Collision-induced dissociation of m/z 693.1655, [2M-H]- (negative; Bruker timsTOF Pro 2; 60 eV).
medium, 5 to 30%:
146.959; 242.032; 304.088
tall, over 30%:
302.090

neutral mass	347.0861
formula	C14H21NO5S2
fragments	302.090 C13H20NO3S2-, 242.032 C10H12NO2S2-, 146.959 C4H3O2S2-
smiles	CC(C)OC1CCN(S(=O)(=O)c2csc(C(=O)O)c2)C(C)C1
